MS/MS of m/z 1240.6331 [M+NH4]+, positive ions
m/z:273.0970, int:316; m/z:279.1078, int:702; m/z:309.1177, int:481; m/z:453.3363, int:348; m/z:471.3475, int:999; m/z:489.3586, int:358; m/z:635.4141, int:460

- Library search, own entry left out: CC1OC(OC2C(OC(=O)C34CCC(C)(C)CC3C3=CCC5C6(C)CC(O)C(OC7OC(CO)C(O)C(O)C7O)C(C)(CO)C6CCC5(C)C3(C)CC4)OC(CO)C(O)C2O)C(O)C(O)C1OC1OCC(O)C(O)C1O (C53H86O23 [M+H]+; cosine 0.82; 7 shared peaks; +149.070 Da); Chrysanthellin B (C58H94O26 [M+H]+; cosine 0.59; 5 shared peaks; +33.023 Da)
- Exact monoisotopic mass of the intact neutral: 1222.5982
- What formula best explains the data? C58H94O27
- Compound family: Lipids and lipid-like molecules > Prenol lipids
- Natural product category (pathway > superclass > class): Terpenoids; Triterpenoids
- What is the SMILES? CC1OC(OC2C(OC(=O)C34CCC(C)(C)CC3C3=CCC5C6(C)CC(O)C(OC7OC(CO)C(O)C(O)C7O)C(C)(CO)C6CCC5(C)C3(C)CC4)OC(CO)C(O)C2O)C(O)C(OC2OCC(O)(CO)C2O)C1OC1OCC(O)C(O)C1O
- Known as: Polygalasaponin V
- Reported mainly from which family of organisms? Polygalaceae
- MS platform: Orbitrap ID-X
- CE: NCE 15%
